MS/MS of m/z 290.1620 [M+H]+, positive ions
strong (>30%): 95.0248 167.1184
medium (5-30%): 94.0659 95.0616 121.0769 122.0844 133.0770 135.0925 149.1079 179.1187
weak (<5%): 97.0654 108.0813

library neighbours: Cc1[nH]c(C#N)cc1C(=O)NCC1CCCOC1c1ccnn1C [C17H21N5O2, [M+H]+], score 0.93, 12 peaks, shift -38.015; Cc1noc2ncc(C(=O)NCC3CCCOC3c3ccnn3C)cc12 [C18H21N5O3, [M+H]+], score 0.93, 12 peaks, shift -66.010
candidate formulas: C12H24N3O3P (-2.8 ppm), C14H19N5O2 (+2.9 ppm), C13H24ClN3O2 (-3.4 ppm), C11H23ClF3N3 (+5.1 ppm); 13 CHNOPSFCl formulas within 10 ppm
formula: C14H19N5O2
rdbe: 8
smiles: Cn1nccc1C1OCCCC1CNC(=O)c1cn[nH]c1
name: N-{[(2R,3S)-2-(1-methyl-1H-pyrazol-5-yl)oxan-3-yl]methyl}-1H-pyrazole-4-carboxamide
instrument: Bruker timsTOF Pro 2
collision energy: 40 eV
ccs: 168.3
